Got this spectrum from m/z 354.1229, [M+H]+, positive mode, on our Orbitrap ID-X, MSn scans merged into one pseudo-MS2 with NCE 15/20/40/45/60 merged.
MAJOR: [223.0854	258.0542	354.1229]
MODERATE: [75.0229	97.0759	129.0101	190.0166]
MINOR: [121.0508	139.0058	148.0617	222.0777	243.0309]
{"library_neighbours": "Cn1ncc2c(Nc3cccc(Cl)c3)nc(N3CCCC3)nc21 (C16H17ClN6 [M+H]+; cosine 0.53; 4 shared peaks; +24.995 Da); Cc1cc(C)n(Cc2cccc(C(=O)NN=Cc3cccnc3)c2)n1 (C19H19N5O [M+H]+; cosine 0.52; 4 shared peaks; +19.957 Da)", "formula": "C17H16ClN7", "fragments": "258.0542 C12H9ClN5+; 243.0309 C11H6ClN5+; 223.0854 C12H9N5+; 222.0777 C12H8N5+; 148.0617 C6H6N5+; 97.0759 C5H9N2+; 75.0229 C6H3+", "groups": "aniline nitrogen, benzene ring, imidazole, pyrazole, pyrimidine, aryl chloride", "smiles": "Cc1cc(C)n(-c2nc(Nc3ccc(Cl)cc3)c3ncn(C)c3n2)n1"}
